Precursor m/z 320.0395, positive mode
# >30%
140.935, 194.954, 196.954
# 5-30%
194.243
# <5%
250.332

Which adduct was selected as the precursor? [M+H-H2O]+. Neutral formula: C14H16BrN3O2. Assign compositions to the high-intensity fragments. 194.954 C7H4BrN2+. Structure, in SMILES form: CN(CC1(O)CCC1)C(=O)c1cc(Br)cc2[nH]cnc12. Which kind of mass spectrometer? Bruker timsTOF Pro 2. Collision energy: 60 eV. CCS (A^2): 169.3.
